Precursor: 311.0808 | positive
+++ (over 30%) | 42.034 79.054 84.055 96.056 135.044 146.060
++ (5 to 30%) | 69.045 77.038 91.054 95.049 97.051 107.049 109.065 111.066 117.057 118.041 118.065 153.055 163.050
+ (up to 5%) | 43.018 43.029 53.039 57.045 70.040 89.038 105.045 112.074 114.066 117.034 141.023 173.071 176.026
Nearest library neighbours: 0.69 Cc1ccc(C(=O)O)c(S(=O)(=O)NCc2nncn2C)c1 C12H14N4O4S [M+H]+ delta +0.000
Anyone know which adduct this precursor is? [M+H]+
Formulas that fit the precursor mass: C12H14N4O4S (-0.2 ppm), C17H14ClF3 (-0.3 ppm), C20H10N2O2 (-2.3 ppm), C8H18F3N2O3PS (+2.4 ppm), C8H17ClF2N2O6 (-2.6 ppm); 32 CHNOPSFCl formulas within 5 ppm
Determine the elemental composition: C12H14N4O4S
Proposed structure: Cc1cc(S(=O)(=O)NCc2nncn2C)ccc1C(=O)O
Which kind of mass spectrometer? Orbitrap ID-X
Collision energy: NCE 60
